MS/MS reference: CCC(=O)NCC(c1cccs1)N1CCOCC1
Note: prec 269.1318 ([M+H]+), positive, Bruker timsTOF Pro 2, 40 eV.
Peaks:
M (5-30%): 99.0264 [C5H7S+] 97.0104 [C5H5S+] 93.0573 [C6H7N+] | S (30-100%): 126.0377 [C6H8NS+]
